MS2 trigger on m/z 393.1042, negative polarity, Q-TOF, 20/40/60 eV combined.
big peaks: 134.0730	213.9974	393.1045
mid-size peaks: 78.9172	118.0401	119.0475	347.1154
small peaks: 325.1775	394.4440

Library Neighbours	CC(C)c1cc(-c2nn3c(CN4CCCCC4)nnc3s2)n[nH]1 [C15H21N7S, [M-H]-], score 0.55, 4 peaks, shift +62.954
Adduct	[M-H]-
Formula	C16H23BrN6O
Fragments	213.9974 C7H9BrN3-, 134.0730 C7H8N3-, 118.0401 C6H4N3-, 78.9172 Br-
Diagnostic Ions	78.9172 = bromide
Groups	alcohol, pyrimidine, aryl bromide
Smiles	CC(C)c1ncc(Br)c(NCC2CC(c3nncn3C)CC2O)n1
